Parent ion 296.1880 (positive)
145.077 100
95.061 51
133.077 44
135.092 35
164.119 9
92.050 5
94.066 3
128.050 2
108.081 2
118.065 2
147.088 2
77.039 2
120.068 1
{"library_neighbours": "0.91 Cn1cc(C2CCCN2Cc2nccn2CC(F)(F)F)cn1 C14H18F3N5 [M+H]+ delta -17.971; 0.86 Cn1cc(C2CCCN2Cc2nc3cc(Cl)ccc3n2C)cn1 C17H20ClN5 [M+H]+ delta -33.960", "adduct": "[M+H]+", "candidate_formulas": "C16H26ClN3 (-2.7 ppm), C17H21N5 (+3.5 ppm), C15H31Cl2N (-8.9 ppm); 14 CHNOPSFCl formulas within 10 ppm", "formula": "C17H21N5", "groups": "tertiary amine; benzene ring; pyrrolidine; imidazole; pyrazole", "smiles": "Cn1cc(C2CCCN2Cc2nc3ccccc3n2C)cn1", "instrument": "Bruker timsTOF Pro 2", "collision_energy": "40 eV", "ccs": "166.5"}
